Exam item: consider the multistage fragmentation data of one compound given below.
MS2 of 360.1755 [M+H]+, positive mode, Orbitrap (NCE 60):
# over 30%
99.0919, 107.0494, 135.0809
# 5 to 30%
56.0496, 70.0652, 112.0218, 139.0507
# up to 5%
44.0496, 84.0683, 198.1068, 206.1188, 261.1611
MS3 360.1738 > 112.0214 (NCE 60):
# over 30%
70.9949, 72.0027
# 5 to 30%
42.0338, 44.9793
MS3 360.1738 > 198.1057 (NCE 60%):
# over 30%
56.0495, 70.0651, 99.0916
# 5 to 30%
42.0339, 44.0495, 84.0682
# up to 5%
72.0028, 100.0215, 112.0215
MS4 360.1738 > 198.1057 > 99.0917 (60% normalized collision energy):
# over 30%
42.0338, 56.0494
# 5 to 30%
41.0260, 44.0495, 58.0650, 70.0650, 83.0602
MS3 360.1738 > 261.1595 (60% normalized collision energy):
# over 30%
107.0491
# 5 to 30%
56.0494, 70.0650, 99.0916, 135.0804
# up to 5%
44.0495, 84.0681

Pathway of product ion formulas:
C19H26N3O2S+ -(C14H20N2O2)-> C5H6NS+
C19H26N3O2S+ -(C10H10O2)-> C9H16N3S+ -(C4H5NS)-> C5H11N2+
C19H26N3O2S+ -(C4H5NS)-> C15H21N2O2+
Suggest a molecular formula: C19H25N3O2S. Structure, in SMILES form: CCOc1ccc(CC(=O)N2CCN(Cc3nc(C)cs3)CC2)cc1.
